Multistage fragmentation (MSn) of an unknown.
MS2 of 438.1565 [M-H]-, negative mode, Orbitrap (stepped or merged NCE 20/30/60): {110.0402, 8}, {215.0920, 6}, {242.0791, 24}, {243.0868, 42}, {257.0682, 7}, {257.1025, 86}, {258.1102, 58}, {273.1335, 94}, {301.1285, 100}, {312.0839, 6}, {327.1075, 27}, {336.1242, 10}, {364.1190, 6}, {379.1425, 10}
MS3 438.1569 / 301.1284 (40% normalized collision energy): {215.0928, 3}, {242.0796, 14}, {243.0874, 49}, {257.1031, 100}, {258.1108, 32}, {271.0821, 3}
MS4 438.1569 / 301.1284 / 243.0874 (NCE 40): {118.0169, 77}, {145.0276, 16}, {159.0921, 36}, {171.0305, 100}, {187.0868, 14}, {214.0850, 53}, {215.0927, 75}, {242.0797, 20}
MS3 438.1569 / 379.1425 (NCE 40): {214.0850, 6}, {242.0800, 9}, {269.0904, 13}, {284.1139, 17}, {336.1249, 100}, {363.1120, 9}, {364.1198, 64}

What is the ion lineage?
C22H21FN5O4-, minus C7H4FNO gives C15H17N4O3-, minus C3H6O gives C12H11N4O2-
{"formula": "C22H22FN5O4", "smiles": "CCCc1nc2c3cc(OC)c(OC)cc3n(CC(=O)Nc3ccc(F)cc3)c(=O)n2n1"}
